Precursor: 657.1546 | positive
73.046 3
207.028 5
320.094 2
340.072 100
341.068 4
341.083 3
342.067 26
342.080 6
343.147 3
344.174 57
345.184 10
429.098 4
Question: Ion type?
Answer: [2M+Na]+
Question: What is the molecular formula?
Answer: C17H16ClNO3
Question: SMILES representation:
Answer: COc1cc(Cl)cc(C(=O)NCC2Cc3ccccc3O2)c1
Question: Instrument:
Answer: Bruker timsTOF Pro 2
Question: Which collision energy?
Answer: 20/40/60 eV combined
Question: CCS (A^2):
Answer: 247.2
